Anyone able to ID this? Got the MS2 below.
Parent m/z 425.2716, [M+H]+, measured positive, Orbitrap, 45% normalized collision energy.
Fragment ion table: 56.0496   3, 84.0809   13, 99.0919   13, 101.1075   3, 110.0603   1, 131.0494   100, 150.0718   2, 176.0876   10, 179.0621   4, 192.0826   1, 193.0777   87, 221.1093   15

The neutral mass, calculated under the [M+H]+ assumption, is 425.2716 - 1.0073 = 424.2643 Da.
Mass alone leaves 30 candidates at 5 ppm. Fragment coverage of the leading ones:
C25H33FN4O +1.1 ppm, 100%
C22H34F2N4O2 -1.6 ppm, 100%
C23H38FN2O2P -2.8 ppm, 100%
Fragment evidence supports C25H33FN4O and C22H34F2N4O2 equally; accepted formula C25H33FN4O at +1.1 ppm with RDBE 11.
So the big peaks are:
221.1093 C12H14FN2O+, loss of C13H20N2
193.0777 C10H10FN2O+, loss of C15H24N2
176.0876 C11H11FN+, loss of C14H23N3O
131.0494 C9H7O+, loss of C16H27FN4
99.0919 C5H11N2+, loss of C20H23FN2O
84.0809 C5H10N+, loss of C20H24FN3O; tetrahydropyridinium (piperidine type)
56.0496 C3H6N+, loss of C22H28FN3O
Q: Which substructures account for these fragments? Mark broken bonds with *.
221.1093 *C(=O)N1CCC(Nc2cccc(F)c2)CC1
176.0876 *CCC(CC*)Nc1cccc(F)c1
131.0494 *Cc1ccc(CC(*)=O)cc1
99.0919 *N1CCNC(C)C1
The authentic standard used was Camicinal, C25H33FN4O, SMILES CC1CN(Cc2ccc(CC(=O)N3CCC(Nc4cccc(F)c4)CC3)cc2)CCN1.
